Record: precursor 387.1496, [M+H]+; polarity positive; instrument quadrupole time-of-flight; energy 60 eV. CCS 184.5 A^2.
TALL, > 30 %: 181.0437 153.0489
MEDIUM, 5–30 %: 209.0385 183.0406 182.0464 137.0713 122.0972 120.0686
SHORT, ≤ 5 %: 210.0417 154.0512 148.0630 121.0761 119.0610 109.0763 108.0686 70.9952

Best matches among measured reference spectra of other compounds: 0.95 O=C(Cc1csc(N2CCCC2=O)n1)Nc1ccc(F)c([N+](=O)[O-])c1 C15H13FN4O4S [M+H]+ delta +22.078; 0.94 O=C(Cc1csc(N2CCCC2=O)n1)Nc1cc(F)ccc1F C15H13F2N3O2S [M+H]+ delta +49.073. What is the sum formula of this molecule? C19H22N4O3S. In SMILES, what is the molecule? CCc1ccccc1NC(=O)CNC(=O)Cc1csc(N2CCCC2=O)n1. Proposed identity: N-{[(2-ethylphenyl)carbamoyl]methyl}-2-[2-(2-oxopyrrolidin-1-yl)-1,3-thiazol-4-yl]acetamide.
